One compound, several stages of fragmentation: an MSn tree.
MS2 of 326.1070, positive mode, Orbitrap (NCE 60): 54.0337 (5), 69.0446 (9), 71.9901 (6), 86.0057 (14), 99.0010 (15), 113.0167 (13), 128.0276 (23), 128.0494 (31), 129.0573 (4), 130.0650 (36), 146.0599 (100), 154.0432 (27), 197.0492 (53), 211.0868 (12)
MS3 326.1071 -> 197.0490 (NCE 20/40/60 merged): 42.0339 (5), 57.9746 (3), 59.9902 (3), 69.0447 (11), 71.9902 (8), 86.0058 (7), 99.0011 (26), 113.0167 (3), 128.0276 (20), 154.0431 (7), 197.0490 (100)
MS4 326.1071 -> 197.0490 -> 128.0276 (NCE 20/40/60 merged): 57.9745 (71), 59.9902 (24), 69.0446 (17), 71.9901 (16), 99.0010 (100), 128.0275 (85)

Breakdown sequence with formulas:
C16H16N5OS+ -(C9H7N)-> C7H9N4OS+ -(C3H3NO)-> C4H6N3S+
Adduct: [M+H]+
Formula: C16H15N5OS
Smiles: Cc1nnc(N2CC(NC(=O)c3ccc4ccccc4n3)C2)s1
Name: N-[1-(5-Methyl-1,3,4-thiadiazol-2-yl)azetidin-3-yl]quinoline-2-carboxamide
